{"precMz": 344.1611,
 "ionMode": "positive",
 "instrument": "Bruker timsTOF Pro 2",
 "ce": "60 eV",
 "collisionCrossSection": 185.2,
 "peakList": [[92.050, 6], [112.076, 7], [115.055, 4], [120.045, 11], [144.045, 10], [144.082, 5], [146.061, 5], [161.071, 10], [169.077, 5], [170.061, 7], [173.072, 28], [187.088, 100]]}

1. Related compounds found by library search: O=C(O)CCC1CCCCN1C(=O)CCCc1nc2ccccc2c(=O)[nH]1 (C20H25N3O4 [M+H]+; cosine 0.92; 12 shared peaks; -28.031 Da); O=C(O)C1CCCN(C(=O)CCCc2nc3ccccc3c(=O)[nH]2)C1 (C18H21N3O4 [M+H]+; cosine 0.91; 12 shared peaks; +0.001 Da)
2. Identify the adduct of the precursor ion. [M+H]+
3. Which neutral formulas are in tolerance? C18H21N3O4 (+1.8 ppm), C14H28F2NO2PS (-2.4 ppm), C15H25ClF3NO2 (+3.6 ppm), C12H26ClN3O6 (+8.2 ppm); 50 CHNOPSFCl formulas within 10 ppm
4. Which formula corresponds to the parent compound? C18H21N3O4
5. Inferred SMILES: O=C(CCCc1nc2ccccc2c(=O)[nH]1)NC1CCC(C(=O)O)C1
